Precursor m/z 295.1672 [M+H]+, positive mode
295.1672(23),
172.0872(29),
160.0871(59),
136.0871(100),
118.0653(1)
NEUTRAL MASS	294.1593
FORMULA	C16H18N6
GROUPS	benzene ring; pyrimidine
SMILES	Cc1cc(NCc2nnc(-c3ccccc3)n2C)nc(C)n1
NAME	2,6-dimethyl-N-[(4-methyl-5-phenyl-4H-1,2,4-triazol-3-yl)methyl]pyrimidin-4-amine
INSTRUMENT	Orbitrap ID-X
COLLISION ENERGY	NCE 30%
